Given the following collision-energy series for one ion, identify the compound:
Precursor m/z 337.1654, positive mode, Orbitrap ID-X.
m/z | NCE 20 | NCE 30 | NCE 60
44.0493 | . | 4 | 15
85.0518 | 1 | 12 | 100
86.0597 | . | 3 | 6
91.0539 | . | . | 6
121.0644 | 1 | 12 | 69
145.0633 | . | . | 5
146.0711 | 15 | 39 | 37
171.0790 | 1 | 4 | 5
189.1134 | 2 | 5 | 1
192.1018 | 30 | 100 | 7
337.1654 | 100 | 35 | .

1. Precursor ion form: [M+H]+
2. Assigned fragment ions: 192.1018 C11H14NO2+, 146.0711 C8H8N3+, 121.0644 C8H9O+, 44.0493 C2H6N+
3. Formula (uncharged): C19H20N4O2
4. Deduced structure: Cc1ccccc1OCC(=O)NCCn1ccc(-c2ccccn2)n1
